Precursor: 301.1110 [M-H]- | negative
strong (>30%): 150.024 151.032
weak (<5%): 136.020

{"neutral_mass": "302.1179", "formula": "C15H15FN4O2", "groups": "benzene ring, imidazole, aryl fluoride", "smiles": "c1cnc(C2OCCC2Nc2nc3cc(F)ccc3o2)n1C", "instrument": "Bruker timsTOF Pro 2", "collision_energy": "40 eV", "ccs": "168.1"}
